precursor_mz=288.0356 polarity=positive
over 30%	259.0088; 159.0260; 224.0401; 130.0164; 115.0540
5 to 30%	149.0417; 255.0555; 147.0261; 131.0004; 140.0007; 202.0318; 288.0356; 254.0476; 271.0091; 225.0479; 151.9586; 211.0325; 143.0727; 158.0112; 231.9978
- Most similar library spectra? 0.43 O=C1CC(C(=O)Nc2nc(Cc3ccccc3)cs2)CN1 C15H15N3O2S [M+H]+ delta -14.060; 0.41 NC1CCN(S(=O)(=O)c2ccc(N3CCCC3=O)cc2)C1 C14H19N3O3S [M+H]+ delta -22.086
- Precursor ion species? [M+H-H2O]+
- Which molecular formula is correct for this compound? C14H12ClN3OS
- Give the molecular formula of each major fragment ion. 159.0260 C10H7S+, 149.0417 C9H9S+, 130.0164 C4H5ClN3+
- Groups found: alcohol, benzene ring, thiophene, pyrimidine, aryl chloride
- Connectivity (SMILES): OC(CNc1ncc(Cl)cn1)c1csc2ccccc12
- Instrument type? Orbitrap ID-X
- CE: 45% (normalized)
